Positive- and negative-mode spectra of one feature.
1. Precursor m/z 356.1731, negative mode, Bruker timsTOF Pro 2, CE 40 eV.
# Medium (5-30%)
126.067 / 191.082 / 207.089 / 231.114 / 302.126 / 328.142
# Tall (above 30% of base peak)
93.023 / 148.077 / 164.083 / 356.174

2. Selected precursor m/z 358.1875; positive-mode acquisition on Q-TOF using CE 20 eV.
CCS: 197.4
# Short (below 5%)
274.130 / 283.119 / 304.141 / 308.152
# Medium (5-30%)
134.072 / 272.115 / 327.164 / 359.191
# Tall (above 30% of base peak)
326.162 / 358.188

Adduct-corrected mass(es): 357.1804 from 356.1731 as [M-H]-, 357.1802 from 358.1875 as [M+H]+.
Formula: C18H23N5O3
What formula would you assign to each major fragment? from the [M+H]+ precursor, 326.162 C17H20N5O2+; 274.130 C13H16N5O2+; 272.115 C13H14N5O2+; 134.072 C7H8N3+
Structure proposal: COCc1nc2n(n1)CC(NC(=O)c1ccnc(OC3CCC3)c1)CC2
